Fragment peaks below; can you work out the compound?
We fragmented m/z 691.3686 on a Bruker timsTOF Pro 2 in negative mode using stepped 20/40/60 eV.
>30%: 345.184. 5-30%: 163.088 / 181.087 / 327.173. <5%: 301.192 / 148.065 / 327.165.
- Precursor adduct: [2M-H]-
- Elemental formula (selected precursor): C38H51N4O8-
- Peak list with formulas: 345.184 C19H25N2O4-; 327.173 C19H23N2O3-; 301.192 C18H25N2O2-; 181.087 C10H13O3-; 163.088 C9H11N2O-
- Anyone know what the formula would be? C19H26N2O4
- What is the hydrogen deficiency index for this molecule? 8
- Substructures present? carboxylic acid, amide, benzene ring
- Any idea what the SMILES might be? CC(=O)N(C)c1ccc(NC(=O)CC2(C(=O)O)CCCCCC2)cc1
- Compound: 1-({[4-(N-methylacetamido)phenyl]carbamoyl}methyl)cycloheptane-1-carboxylic acid
